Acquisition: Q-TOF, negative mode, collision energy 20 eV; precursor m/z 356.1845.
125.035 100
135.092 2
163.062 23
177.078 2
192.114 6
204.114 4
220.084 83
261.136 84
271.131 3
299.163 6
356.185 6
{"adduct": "[M-H]-", "candidate_formulas": "C17H23N7O2 (+1.3 ppm), C11H29Cl2N9 (-1.5 ppm), C21H27NO4 (-6.2 ppm), C16H30F3NO2S (-8.8 ppm); 44 CHNOPSFCl formulas within 10 ppm", "formula": "C17H23N7O2", "smiles": "CNC(=O)C1Cn2c(C)nnc2CN1C(=O)c1ccnn1C1CCCC1"}
